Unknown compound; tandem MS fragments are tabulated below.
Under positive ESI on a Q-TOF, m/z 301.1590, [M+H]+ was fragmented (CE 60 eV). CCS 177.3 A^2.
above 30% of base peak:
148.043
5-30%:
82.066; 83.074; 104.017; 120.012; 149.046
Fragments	148.043 C5H10NO2S+; 120.012 C3H6NO2S+; 104.017 C3H6NOS+; 83.074 C5H9N+; 82.066 C5H8N+
Formula	C14H24N2O3S
Rdbe	4
Smiles	O=C(CN1CCS(=O)(=O)CC1)N1CCC2(CCC2)CC1
Name	4-(2-{7-azaspiro[3.5]nonan-7-yl}-2-oxoethyl)-1lambda6-thiomorpholine-1,1-dione
